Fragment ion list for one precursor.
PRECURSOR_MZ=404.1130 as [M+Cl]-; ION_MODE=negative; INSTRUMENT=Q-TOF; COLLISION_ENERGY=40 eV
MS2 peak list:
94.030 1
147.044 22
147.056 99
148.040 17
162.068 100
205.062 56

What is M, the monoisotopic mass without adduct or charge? 369.1437
Determine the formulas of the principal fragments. 205.062 C10H9N2O3-; 162.068 C8H8N3O-; 148.040 C8H6NO2-; 147.056 C8H7N2O-
What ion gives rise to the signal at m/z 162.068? C8H8N3O-
Give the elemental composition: C18H19N5O4
Moieties: amide; urea; benzene ring; furan; pyrazole
SMILES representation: Cn1nc(-c2ccco2)cc1NC(=O)NCc1cccc(OCC(N)=O)c1
Title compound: 2-{3-[({[3-(furan-2-yl)-1-methyl-1H-pyrazol-5-yl]carbamoyl}amino)methyl]phenoxy}acetamide
